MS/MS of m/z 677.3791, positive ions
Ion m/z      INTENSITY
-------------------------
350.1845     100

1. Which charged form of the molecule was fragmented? [2M+Na]+
2. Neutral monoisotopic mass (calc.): 327.1947
3. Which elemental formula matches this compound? C19H25N3O2
4. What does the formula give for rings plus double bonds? 9
5. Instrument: Bruker timsTOF Pro 2
6. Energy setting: 40 eV
7. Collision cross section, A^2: 248.2
